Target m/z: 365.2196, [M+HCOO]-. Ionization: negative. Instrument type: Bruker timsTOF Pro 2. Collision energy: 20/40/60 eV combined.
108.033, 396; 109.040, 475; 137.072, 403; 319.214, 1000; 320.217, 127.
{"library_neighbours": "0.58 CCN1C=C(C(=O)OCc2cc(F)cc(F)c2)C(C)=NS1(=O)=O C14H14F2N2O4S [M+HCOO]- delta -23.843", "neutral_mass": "320.2212", "candidate_formulas": "C17H28N4O2 (+0.5 ppm), C17H36OS2 (+2.0 ppm), C15H33N2O3P (-4.6 ppm), C17H33FO2S (+9.0 ppm); 13 CHNOPSFCl formulas within 10 ppm", "formula": "C17H28N4O2", "fragments": "319.214 C17H27N4O2-; 137.072 C7H9N2O-; 109.040 C5H5N2O-; 108.033 C5H4N2O-", "groups": "secondary amine, urea, pyridine, piperidine", "smiles": "CCOc1ncccc1NC(=O)NC1CC(C)(C)NC(C)(C)C1"}
